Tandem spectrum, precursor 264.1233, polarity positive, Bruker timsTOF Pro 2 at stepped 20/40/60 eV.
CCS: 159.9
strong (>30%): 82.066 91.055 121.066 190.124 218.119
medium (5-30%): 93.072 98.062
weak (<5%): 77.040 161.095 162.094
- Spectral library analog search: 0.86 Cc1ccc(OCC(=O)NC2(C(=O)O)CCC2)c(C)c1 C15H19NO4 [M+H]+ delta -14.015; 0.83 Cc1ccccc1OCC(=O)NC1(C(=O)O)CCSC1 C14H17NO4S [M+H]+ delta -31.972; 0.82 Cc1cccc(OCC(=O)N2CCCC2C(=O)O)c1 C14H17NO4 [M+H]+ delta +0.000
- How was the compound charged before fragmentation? [M+H]+
- Formula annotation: C14H17NO4
- Which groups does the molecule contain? carboxylic acid, amide, benzene ring
- Translate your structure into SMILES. Cc1ccccc1OCC(=O)NC1(C(=O)O)CCC1
